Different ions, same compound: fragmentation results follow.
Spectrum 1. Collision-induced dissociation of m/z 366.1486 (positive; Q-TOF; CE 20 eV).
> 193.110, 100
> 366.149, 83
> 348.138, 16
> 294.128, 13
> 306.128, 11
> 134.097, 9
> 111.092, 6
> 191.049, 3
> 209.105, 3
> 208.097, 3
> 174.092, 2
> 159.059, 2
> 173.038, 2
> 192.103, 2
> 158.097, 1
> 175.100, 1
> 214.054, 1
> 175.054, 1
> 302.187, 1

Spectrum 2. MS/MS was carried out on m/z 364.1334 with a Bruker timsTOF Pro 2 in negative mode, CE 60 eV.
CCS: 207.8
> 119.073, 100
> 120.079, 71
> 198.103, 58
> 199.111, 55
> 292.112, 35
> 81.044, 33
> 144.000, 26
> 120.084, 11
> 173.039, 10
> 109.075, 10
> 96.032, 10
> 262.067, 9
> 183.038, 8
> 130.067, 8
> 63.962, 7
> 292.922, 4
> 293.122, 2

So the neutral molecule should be 365.1413 from 366.1486 as [M+H]+, 365.1407 from 364.1334 as [M-H]-.
formula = C17H23N3O4S
fragments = from the [M-H]- precursor, 292.112 C14H18N3O2S-, 262.067 C12H12N3O2S-, 144.000 C4H4N2O2S-, 130.067 C9H8N-, 81.044 C4H5N2-
smiles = CCn1cc(S(=O)(=O)N(CCC(=O)O)c2cc(C)cc(C)c2)nc1C
name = 3-[N-(3,5-dimethylphenyl)-1-ethyl-2-methyl-1H-imidazole-4-sulfonamido]propanoic acid
